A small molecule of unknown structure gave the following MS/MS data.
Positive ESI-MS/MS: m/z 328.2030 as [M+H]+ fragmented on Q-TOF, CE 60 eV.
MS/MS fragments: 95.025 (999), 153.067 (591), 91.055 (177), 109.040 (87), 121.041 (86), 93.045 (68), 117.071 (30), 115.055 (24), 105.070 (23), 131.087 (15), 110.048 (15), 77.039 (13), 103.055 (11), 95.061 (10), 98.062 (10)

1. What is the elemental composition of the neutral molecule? C19H25N3O2
2. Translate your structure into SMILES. COCCn1ccc(C(=O)N2CCCC(C)(c3ccccc3)C2)n1
3. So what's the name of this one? 1-[1-(2-methoxyethyl)-1H-pyrazole-3-carbonyl]-3-methyl-3-phenylpiperidine
